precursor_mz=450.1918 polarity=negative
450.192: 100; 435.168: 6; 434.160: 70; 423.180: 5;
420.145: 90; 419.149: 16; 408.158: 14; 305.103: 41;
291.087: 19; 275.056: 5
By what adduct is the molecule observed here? [M-H]-
Candidate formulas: C24H31F2NO3S (-0.4 ppm), C14H29F4N7O3S (+0.5 ppm), C27H25N5O2 (-3.9 ppm), C18H27FN9O2P (-4.1 ppm), C13H35Cl2N9O2S (-4.6 ppm); 79 CHNOPSFCl formulas within 5 ppm
What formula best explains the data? C27H25N5O2
Precursor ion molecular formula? C27H24N5O2-
Top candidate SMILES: COc1ccc2c(Nc3cc(NC(=O)c4cccc(C(C)(C)C#N)c4)ccc3C)ncnc2c1
MS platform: Orbitrap ID-X
Which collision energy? 45% (normalized)
